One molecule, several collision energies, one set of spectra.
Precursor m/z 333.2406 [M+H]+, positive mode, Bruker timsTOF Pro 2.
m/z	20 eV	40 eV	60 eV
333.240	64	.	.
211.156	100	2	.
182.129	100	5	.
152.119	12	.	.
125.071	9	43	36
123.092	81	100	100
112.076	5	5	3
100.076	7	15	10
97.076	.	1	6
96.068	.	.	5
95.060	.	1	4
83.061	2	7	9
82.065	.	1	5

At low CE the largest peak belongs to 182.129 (C9H16N3O+); by high CE, 123.092 (C7H11N2+) is largest.
Question: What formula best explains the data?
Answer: C17H28N6O
Question: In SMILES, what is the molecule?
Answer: Cn1nc(C(C)NCC2OCCN(C)C2c2cncn2C)cc1C
